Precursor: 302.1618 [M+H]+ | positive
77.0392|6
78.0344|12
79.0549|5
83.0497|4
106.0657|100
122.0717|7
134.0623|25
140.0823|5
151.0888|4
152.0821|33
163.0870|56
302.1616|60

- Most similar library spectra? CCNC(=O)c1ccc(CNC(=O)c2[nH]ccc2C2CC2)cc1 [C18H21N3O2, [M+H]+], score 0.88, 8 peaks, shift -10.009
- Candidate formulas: C12H20FN5O3 (-1.6 ppm), C15H19N5O2 (+2.2 ppm), C10H20ClN9 (+5.0 ppm), C11H25ClFN3O3 (-7.7 ppm); 22 CHNOPSFCl formulas within 10 ppm
- Which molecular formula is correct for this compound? C15H19N5O2
- Top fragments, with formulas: 163.0870 C9H11N2O+; 140.0823 C6H10N3O+; 134.0623 C8H8NO+; 122.0717 C6H8N3+; 106.0657 C7H8N+; 83.0497 C5H7O+; 78.0344 C5H4N+; 77.0392 C6H5+
- Proposed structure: CCc1cccnc1C(=O)NCC1CCOC1c1ncn[nH]1
- Which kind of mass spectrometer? Bruker timsTOF Pro 2
- Collision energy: 20/40/60 eV combined
- Collision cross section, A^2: 170.7
